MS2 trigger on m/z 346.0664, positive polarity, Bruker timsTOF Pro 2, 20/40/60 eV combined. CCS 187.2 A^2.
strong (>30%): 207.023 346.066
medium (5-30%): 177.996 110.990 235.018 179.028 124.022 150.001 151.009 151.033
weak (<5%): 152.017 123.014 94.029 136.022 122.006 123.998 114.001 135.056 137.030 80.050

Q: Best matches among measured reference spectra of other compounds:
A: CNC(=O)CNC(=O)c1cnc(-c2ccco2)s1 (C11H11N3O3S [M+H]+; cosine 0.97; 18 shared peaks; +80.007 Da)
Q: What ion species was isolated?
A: [M+H]+
Q: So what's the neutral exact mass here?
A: 345.0583
Q: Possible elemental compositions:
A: C17H16NO3PS (+0.8 ppm), C16H12FN3O3S (+2.3 ppm), C10H14F3N3O5S (-4.4 ppm), C16H15ClF3NS (+7.4 ppm), C13H8FN7O4 (-8.9 ppm); 106 CHNOPSFCl formulas within 10 ppm
Q: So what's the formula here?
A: C16H12FN3O3S
Q: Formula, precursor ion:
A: C16H13FN3O3S+
Q: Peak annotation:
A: 235.018 C10H7N2O3S+, 152.017 C7H6NOS+, 151.009 C7H5NOS+, 150.001 C7H4NOS+, 124.022 C6H6NS+
Q: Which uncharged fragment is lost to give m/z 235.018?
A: C6H6FN
Q: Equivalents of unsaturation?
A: 12
Q: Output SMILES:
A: O=C(CNC(=O)c1cnc(-c2ccco2)s1)Nc1ccc(F)cc1
